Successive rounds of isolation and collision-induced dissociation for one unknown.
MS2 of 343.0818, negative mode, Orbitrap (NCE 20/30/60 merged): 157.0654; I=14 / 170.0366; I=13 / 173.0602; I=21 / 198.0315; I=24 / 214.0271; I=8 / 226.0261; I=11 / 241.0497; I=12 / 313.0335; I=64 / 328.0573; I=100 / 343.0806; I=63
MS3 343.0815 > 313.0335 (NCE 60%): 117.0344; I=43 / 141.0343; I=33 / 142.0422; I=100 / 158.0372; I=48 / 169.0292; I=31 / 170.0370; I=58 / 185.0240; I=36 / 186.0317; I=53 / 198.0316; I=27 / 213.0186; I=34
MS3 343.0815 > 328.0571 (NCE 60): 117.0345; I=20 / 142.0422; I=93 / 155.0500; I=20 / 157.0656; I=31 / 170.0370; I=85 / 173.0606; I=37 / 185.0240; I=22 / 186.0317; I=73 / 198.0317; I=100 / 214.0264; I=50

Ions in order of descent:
C18H15O7- -(C2H6)-> C16H9O7-
C18H15O7- -(CH3)-> C17H12O7-
Q: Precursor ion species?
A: [M-H]-
Q: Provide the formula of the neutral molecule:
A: C18H16O7
Q: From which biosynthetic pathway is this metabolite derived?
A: Shikimates and Phenylpropanoids > Flavonoids > Flavones
Q: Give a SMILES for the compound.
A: COc1ccc(-c2cc(=O)c3c(O)c(OC)c(O)c(OC)c3o2)cc1
Q: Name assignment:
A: Nevadensin
Q: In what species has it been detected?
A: Mentha x piperita, Limnophila geoffrayi, Ocimum americanum, Helianthus annuus, among others
